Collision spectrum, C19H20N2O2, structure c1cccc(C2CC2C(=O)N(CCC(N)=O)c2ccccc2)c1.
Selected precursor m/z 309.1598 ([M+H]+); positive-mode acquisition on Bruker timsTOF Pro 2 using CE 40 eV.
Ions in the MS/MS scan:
strong (>30%): 117.071 [C9H9+] 127.055 [C10H7+] 145.066 [C10H9O+]
medium (5-30%): 91.055 [C7H7+] 106.066 [C7H8N+] 115.055 [C9H7+]
weak (<5%): 155.061 [C10H7N2+]
